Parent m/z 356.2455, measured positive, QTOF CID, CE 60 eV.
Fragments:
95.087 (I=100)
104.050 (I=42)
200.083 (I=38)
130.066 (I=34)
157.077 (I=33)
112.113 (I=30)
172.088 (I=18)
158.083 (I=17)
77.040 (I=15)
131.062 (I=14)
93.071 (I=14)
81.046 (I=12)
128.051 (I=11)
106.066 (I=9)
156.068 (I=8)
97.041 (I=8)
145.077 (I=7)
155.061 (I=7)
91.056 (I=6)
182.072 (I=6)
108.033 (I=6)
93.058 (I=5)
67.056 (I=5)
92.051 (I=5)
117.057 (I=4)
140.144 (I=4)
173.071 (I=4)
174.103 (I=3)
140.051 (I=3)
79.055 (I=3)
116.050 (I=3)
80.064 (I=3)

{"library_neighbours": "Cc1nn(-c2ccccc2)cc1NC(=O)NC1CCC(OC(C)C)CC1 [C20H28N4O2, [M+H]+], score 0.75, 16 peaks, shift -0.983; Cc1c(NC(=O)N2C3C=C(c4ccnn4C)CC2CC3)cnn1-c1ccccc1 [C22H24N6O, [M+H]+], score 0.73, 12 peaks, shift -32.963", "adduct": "[M+H]+", "formula": "C20H29N5O", "smiles": "Cc1nn(-c2ccccc2)cc1NC(=O)NC1CCC(CN(C)C)CC1", "name": "1-{4-[(dimethylamino)methyl]cyclohexyl}-3-(3-methyl-1-phenyl-1H-pyrazol-4-yl)urea"}
